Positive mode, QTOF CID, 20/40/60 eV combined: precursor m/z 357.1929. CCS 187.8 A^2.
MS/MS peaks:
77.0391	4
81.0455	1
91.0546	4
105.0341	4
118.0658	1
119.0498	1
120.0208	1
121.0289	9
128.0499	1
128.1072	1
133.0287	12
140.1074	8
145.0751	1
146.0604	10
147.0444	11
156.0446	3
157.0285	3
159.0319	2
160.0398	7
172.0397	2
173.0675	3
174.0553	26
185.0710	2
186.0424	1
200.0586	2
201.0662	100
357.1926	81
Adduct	[M+H]+
Neutral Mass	356.1848
Diagnostic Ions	105.0341 = benzoyl; 77.0391 = phenyl
Formula	C19H24N4O3
Smiles	Cn1cc(Oc2ccccc2C(=O)NCC2CN(C3CC3)CCO2)cn1
